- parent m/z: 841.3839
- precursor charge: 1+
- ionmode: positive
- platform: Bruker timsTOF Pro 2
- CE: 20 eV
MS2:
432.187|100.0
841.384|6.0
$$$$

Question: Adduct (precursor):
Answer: [2M+Na]+
Question: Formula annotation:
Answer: C21H26F3N3O2
